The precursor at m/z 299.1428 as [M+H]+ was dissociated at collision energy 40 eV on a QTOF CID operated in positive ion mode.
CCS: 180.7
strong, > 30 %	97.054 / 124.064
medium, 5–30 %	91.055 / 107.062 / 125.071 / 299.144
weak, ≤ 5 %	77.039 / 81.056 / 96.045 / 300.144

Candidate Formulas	C14H19F5O (-0.3 ppm), C14H22N2O3S (+1.4 ppm), C14H20ClFN4 (-1.8 ppm), C13H27ClO3S (-4.8 ppm); 32 CHNOPSFCl formulas within 10 ppm
Formula	C14H22N2O3S
Precursor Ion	C14H23N2O3S+
Fragments	124.064 C6H8N2O+; 81.056 C5H7N+
Smiles	Cc1cc(NS(=O)(=O)CCC2CCCCC2)c[nH]c1=O
